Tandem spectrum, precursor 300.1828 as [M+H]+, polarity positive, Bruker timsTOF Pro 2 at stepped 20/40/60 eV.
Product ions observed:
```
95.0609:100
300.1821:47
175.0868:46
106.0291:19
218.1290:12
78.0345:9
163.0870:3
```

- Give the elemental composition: C16H21N5O
- Which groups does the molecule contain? amide; tertiary amine; pyridine; imidazole
- Suggested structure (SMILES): Cn1ccnc1CN1CCCN(C(=O)c2ccncc2)CC1
